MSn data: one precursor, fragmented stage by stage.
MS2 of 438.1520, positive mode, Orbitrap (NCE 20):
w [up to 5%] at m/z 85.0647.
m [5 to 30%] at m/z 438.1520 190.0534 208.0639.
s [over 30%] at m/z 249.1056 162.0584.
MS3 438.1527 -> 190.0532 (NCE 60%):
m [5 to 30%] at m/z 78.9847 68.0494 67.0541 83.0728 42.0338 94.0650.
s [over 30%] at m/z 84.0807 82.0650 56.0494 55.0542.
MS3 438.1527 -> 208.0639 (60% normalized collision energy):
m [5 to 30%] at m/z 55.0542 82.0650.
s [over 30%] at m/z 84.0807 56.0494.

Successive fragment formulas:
C20H28N3O4S2+ -(C13H16N2OS)-> C7H12NO3S+
- Precursor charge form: [M+H]+
- What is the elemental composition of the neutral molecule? C20H27N3O4S2
- SMILES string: Cc1cccc2sc(N(CC3CCCO3)C(=O)C3CCN(S(C)(=O)=O)CC3)nc12
